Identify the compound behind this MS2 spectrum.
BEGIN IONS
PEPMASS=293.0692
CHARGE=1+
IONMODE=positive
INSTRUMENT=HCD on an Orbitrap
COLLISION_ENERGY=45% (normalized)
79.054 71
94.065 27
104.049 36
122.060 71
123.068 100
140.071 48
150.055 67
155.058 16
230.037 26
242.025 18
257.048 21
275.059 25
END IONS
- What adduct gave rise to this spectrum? [M+H]+
- neutral_monoisotopic_mass: 292.0615
- Which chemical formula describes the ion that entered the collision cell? C14H14ClN2O3+
- Assign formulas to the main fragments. 150.055 C8H8NO2+; 122.060 C7H8NO+; 104.049 C7H6N+
- Formula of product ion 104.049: C7H6N+
- How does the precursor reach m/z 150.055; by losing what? C6H6ClNO
- Which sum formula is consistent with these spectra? C14H13ClN2O3
- Sum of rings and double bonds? 9
- Annotated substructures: amide, phenol, benzene ring, pyridine, aryl chloride
- Enter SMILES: CCc1cc(C(=O)Nc2ccc(Cl)cc2O)cc(=O)[nH]1
